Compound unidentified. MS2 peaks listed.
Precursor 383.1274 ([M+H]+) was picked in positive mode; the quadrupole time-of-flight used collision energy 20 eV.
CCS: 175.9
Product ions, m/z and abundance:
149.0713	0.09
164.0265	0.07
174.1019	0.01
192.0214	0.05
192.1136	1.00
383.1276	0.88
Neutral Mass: 382.1197
Precursor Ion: C20H20ClN4O2+
Fragments: 192.1136 C10H14N3O+, 192.0214 C10H7ClNO+, 164.0265 C9H7ClN+, 149.0713 C8H9N2O+
Formula: C20H19ClN4O2
Rdbe: 13
Groups: amide, benzene ring, pyridine, indole, piperazine, aryl chloride
Smiles: O=C(Cc1c[nH]c2ccc(Cl)cc12)N1CCN(C(=O)c2ccccn2)CC1
